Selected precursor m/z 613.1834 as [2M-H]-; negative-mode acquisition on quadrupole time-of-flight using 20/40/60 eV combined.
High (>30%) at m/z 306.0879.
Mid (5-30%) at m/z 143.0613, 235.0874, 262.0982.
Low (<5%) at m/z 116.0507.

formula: C17H13N3O3
fragments: 306.0879 C17H12N3O3-; 262.0982 C16H12N3O-; 143.0613 C9H7N2-
smiles: O=C(O)c1cccc(NC(=O)c2cccc(-n3cccn3)c2)c1
name: 3-[3-(1H-pyrazol-1-yl)benzamido]benzoic acid
